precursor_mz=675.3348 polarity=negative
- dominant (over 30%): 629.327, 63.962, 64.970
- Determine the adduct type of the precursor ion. [M+HCOO]-
- What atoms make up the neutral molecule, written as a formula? C32H47FN6O4S
- Key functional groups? amide; tertiary amine; sulfonamide; benzene ring; piperidine; pyrimidine; aryl fluoride
- Resolved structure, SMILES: CCN(C(=O)c1cc(F)ccc1Oc1cncnc1N1CC2(CCN(CC3CCC(NS(=O)(=O)CC)CC3)CC2)C1)C(C)C
- Which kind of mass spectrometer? Orbitrap ID-X
- CE: merged NCE 15/20/60
